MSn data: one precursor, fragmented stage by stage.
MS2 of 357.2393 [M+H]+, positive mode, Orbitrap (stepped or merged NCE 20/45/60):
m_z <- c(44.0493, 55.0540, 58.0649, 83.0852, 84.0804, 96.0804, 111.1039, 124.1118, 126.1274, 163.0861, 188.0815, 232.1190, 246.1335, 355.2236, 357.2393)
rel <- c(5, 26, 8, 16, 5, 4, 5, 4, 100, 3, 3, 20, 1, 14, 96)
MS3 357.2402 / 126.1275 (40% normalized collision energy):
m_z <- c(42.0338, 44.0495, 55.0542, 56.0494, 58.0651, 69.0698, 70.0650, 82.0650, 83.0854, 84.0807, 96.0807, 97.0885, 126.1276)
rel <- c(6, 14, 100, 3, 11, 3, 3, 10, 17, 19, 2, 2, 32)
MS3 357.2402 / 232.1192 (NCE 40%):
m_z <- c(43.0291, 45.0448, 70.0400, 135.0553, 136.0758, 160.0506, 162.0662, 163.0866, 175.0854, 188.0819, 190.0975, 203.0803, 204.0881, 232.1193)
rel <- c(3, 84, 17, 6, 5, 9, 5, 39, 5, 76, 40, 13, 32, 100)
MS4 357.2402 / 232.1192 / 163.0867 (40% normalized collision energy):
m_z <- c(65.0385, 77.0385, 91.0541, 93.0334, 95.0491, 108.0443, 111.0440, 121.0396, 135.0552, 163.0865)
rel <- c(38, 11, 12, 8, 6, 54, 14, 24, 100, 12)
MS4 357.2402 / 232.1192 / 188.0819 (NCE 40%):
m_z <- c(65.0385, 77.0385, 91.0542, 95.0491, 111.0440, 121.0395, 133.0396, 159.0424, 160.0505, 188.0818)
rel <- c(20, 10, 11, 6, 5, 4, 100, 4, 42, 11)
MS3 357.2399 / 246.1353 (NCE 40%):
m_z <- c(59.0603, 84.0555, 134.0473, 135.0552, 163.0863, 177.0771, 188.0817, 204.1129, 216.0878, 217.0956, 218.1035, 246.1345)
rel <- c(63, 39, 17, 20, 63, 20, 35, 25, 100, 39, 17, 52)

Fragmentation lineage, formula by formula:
C19H29N6O+, minus C11H13N5O gives C8H16N+
C19H29N6O+, minus C8H15N gives C11H14N5O+, minus CH4N2 gives C10H10N3O+
C19H29N6O+, minus C7H13N gives C12H16N5O+
Which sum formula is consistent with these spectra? C19H28N6O. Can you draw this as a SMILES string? C1(C)CC(C)CN(Cc2nc(N)nc(Nc3ccc(OCC)cc3)n2)C1.
